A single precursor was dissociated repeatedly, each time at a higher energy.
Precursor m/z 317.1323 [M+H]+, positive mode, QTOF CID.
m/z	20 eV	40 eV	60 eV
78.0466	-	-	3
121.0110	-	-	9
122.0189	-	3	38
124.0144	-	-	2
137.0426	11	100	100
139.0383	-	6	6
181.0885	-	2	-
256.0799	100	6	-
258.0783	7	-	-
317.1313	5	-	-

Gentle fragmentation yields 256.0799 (C15H14NOS+) as the main ion, while stronger fragmentation makes 137.0426 (C8H9S+) the main ion.
FRAGMENTS: 256.0799 C15H14NOS+, 137.0426 C8H9S+, 122.0189 C7H6S+
FORMULA: C17H20N2O2S
SMILES: CSc1ccc(CNc2cccc(C(=O)NCCO)c2)cc1
